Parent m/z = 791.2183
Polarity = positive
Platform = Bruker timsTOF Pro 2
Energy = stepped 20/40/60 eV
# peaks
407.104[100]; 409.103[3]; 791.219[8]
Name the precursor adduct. [2M+Na]+
Determine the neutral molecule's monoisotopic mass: 384.1144
Give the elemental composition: C20H20N2O4S
